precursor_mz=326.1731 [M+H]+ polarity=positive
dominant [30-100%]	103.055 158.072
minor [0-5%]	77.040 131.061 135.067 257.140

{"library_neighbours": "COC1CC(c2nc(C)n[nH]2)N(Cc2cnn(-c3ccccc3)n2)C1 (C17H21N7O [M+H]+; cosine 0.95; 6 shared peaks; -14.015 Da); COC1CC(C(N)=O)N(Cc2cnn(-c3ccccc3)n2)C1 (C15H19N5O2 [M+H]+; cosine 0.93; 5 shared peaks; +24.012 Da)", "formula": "C16H19N7O", "groups": "methoxy; tertiary amine; benzene ring; pyrrolidine", "smiles": "COC1CC(c2ncn[nH]2)N(Cc2cnn(-c3ccccc3)n2)C1", "instrument": "Bruker timsTOF Pro 2", "collision_energy": "40 eV", "ccs": "177.7"}
